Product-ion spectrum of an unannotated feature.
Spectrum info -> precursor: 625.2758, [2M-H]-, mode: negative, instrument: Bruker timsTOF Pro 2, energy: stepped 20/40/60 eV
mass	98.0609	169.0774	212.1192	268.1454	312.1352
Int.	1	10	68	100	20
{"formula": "C17H19N3O3", "name": "3-[4-(isoquinolin-4-yl)piperazin-1-yl]-2-methyl-3-oxopropanoic acid", "smiles": "CC(C(=O)O)C(=O)N1CCN(c2cncc3ccccc23)CC1"}
